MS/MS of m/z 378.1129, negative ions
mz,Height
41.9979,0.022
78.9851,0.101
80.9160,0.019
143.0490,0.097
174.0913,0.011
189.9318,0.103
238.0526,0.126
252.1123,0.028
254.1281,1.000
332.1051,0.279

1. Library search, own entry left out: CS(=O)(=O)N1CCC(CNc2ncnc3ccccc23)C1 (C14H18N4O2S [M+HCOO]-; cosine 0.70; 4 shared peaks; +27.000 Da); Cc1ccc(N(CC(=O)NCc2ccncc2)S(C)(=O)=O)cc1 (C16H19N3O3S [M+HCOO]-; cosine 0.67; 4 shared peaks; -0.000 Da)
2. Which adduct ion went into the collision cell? [M+HCOO]-
3. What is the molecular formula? C16H19N3O3S
4. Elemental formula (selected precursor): C17H20N3O5S-
5. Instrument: Orbitrap ID-X
6. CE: NCE 20
